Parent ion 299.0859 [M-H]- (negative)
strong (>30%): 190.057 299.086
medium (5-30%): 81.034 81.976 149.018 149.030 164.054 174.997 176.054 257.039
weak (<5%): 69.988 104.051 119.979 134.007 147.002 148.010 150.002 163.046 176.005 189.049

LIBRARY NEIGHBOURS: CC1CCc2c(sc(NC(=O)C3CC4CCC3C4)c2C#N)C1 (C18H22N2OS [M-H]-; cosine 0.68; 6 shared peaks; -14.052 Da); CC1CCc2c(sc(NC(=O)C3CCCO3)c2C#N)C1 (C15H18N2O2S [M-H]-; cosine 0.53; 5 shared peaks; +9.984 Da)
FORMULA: C16H16N2O2S
FRAGMENTS: 257.039 C13H9N2O2S-, 190.057 C10H10N2S-, 176.054 C10H10NS-, 174.997 C8H3N2OS-, 164.054 C9H10NS-, 149.030 C8H7NS-, 149.018 C7H5N2S-, 81.034 C5H5O-
SMILES: Cc1ccc(C(=O)Nc2sc3c(c2C#N)CCC(C)C3)o1
INSTRUMENT: Orbitrap ID-X, MSn scans merged into one pseudo-MS2
COLLISION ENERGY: NCE 20/40/60 merged
